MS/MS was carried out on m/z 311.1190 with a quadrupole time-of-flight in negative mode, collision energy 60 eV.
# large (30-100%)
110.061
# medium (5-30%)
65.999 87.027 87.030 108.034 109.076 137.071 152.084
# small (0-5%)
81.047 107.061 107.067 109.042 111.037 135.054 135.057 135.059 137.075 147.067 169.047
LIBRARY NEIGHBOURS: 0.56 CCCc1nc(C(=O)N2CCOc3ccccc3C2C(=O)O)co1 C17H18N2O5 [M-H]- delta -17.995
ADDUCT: [M-H]-
NEUTRAL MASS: 312.1256
CANDIDATE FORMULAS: C13H18ClFN6 (-0.9 ppm), C13H20N4O3S (+2.1 ppm), C14H13FN8 (+5.0 ppm); 41 CHNOPSFCl formulas within 10 ppm
FORMULA: C13H20N4O3S
PRECURSOR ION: C13H19N4O3S-
NAME: {2-[(4-hydroxy-6-propylpyrimidin-2-yl)sulfanyl]-3-methylbutanoyl}urea
SMILES: CCCc1cc(O)nc(SC(C(=O)NC(N)=O)C(C)C)n1
